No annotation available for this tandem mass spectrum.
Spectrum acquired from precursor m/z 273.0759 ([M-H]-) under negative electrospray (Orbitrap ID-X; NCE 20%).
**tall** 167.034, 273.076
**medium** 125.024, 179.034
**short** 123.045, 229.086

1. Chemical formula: C15H14O5
2. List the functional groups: ketone, phenol, benzene ring
3. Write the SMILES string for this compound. O=C(CCc1ccc(O)cc1)c1c(O)cc(O)cc1O
4. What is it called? phloretin
